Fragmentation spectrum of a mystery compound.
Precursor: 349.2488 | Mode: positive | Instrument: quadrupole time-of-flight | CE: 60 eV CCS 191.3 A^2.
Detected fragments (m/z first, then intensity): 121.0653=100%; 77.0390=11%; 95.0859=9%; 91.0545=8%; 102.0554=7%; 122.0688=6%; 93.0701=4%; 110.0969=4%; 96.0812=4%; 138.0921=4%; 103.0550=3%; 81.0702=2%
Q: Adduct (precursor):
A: [M+H]+
Q: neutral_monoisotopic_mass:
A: 348.2413
Q: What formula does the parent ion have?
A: C20H33N2O3+
Q: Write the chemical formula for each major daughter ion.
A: 121.0653 C8H9O+, 95.0859 C7H11+, 93.0701 C7H9+, 91.0545 C7H7+, 77.0390 C6H5+
Q: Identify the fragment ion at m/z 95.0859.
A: C7H11+
Q: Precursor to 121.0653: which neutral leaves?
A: C12H24N2O2
Q: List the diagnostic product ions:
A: 91.0545 = benzyl/tropylium; 77.0390 = phenyl
Q: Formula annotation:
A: C20H32N2O3
Q: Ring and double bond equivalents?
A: 6
Q: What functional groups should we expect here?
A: methoxy, urea, benzene ring
Q: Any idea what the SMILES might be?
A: CCCOc1ccc(CNC(=O)N2CCCC(C)(OC)CC2)c(C)c1
